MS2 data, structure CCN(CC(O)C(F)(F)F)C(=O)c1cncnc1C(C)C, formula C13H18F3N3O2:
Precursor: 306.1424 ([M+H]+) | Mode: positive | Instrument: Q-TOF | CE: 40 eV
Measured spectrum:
{"peakList": [[77.039, 9], [79.055, 11], [92.031, 8], [94.066, 57], [96.081, 34], [112.037, 14, "C3H5F3N+"], [113.021, 10, "C3H4F3O+"], [121.076, 41, "C7H9N2+"], [122.060, 19], [123.092, 20], [124.076, 25], [131.061, 9, "C8H7N2+"], [140.069, 24, "C5H9F3N+"], [149.071, 100, "C8H9N2O+"], [151.087, 30, "C8H11N2O+"], [156.027, 9, "C4H5F3NO2+"], [156.063, 20, "C5H9F3NO+"], [158.079, 19, "C5H11F3NO+"], [168.063, 16, "C6H9F3NO+"], [278.148, 13, "C12H19F3N3O+"]]}
CCS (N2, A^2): 166.7
